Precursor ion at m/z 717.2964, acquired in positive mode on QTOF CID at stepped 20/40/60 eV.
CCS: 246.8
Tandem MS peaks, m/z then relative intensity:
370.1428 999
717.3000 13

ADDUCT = [2M+Na]+
FORMULA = C19H22FNO4
FRAGMENTS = 370.1428 C19H22FNNaO4+
